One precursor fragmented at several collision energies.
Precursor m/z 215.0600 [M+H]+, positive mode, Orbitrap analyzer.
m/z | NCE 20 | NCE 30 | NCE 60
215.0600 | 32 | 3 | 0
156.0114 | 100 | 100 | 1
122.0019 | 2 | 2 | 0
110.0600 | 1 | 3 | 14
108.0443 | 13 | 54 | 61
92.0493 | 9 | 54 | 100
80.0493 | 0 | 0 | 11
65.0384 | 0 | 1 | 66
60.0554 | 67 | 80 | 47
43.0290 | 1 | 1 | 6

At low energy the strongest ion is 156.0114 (C6H6NO2S+), but at high energy 92.0493 (C6H6N+) outgrows it.
Fragments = 156.0114 C6H6NO2S+; 92.0493 C6H6N+; 60.0554 CH6N3+
Formula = C7H10N4O2S
Class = Benzenesulfonamides
Smiles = NC(N)=NS(=O)(=O)c1ccc(N)cc1
Name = sulfaguanidine
